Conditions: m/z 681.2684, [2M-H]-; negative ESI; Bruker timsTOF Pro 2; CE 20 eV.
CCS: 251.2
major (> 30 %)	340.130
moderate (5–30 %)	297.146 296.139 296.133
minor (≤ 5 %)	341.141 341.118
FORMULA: C18H19N3O4
SMILES: CCCn1nc(C)c(C(=O)Nc2ccc3oc(C(=O)O)cc3c2)c1C
